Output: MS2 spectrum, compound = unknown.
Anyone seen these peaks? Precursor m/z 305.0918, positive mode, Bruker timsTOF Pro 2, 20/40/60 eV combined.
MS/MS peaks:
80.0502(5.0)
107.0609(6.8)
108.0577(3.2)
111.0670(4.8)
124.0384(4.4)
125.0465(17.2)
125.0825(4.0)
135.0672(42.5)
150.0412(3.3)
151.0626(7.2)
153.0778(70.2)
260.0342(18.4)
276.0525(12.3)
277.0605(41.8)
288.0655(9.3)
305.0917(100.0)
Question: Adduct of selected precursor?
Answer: [M+H]+
Question: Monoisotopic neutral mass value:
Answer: 304.0839
Question: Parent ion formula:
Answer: C13H14ClN6O+
Question: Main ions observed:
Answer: 288.0655 C13H11ClN5O+, 277.0605 C11H10ClN6O+, 276.0525 C11H9ClN6O+, 260.0342 C11H7ClN5O+, 111.0670 C4H7N4+
Question: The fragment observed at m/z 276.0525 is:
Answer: C11H9ClN6O+
Question: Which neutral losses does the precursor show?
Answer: H3N (ammonia) to 288.0655; C2H4 (ethylene) to 277.0605; C2H7N (dimethylamine or ethylamine) to 260.0342
Question: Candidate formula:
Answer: C13H13ClN6O
Question: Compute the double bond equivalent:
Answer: 10
Question: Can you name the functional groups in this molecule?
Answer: aniline nitrogen; benzene ring; pyrazole; aryl chloride
Question: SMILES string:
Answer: c1(NCC)n[nH]c(N)c1-c1nc(-c2ccc(Cl)cc2)no1
